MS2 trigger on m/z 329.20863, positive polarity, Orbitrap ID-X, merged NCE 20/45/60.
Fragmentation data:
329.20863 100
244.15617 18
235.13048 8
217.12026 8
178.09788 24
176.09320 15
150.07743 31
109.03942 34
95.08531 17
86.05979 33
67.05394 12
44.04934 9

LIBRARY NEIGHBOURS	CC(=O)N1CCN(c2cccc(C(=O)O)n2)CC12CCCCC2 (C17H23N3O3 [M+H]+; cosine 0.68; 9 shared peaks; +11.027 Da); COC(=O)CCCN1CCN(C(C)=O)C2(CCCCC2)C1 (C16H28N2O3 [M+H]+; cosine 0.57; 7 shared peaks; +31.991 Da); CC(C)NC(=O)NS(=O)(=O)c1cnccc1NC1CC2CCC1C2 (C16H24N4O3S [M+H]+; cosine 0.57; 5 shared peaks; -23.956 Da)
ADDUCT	[M+H]+
NEUTRAL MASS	328.2012
CANDIDATE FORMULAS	C9H26ClFN10 (-0.3 ppm), C17H24N6O (+0.6 ppm), C16H28N2O5 (+4.7 ppm), C16H29ClN4O (-5.0 ppm); 13 CHNOPSFCl formulas within 5 ppm
FORMULA	C17H24N6O
PRECURSOR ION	C17H25N6O+
FRAGMENTS	244.15617 C13H18N5+; 176.09320 C8H10N5+; 150.07743 C6H8N5+; 95.08531 C7H11+; 86.05979 C4H8NO+
GROUPS	amide; piperazine; pyrazole; pyrimidine
SMILES	CC(=O)N1CCN(c2ncnc3c2cnn3C)CC12CCCCC2
NAME	1-(4-{1-methyl-1H-pyrazolo[3,4-d]pyrimidin-4-yl}-1,4-diazaspiro[5.5]undecan-1-yl)ethan-1-one
